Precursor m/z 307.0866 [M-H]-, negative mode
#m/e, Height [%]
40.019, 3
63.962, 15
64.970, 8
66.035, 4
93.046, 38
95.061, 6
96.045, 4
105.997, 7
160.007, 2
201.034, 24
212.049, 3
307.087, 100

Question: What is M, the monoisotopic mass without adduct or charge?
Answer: 308.0943
Question: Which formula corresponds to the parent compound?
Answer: C13H16N4O3S
Question: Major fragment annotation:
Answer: 201.034 C7H9N2O3S-; 105.997 C2H4NO2S-; 96.045 C5H6NO-; 95.061 C5H7N2-; 93.046 C5H5N2-; 66.035 C4H4N-; 64.970 HO2S-; 63.962 O2S-
Question: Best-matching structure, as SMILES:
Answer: Cc1noc(C)c1S(=O)(=O)NC1CN(c2ccccn2)C1
Question: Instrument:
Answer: Orbitrap ID-X, MSn scans merged into one pseudo-MS2
Question: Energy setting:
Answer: stepped or merged NCE 20/30/40/45/60
